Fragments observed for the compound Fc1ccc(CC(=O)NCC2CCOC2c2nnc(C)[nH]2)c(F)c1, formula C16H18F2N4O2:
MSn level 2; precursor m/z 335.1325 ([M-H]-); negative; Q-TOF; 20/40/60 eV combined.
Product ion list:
95.0491(36) 96.0572(119) 110.0364(21) 122.0729(118) 127.0368(47) 135.0802(47) 150.0361(99) 151.0994(91) 181.1096(999) 315.1270(51) 335.1329(274)
